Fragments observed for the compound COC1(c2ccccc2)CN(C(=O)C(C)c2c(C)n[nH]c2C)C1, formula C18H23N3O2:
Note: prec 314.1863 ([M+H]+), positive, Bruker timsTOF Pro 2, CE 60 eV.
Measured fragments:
Dominant at m/z 123.092 [C7H11N2+].
Intermediate at m/z 82.066 [C5H8N+]	83.073 [C5H9N+]	68.050 [C4H6N+].
Minor at m/z 80.050 [C5H6N+]	67.043 [C4H5N+]	109.076 [C6H9N2+]	97.077 [C5H9N2+]	108.069 [C6H8N2+]	117.058 [C8H7N+]	95.062 [C5H7N2+]	130.065 [C9H8N+]	96.081 [C6H10N+].
Ion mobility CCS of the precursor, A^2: 185.3
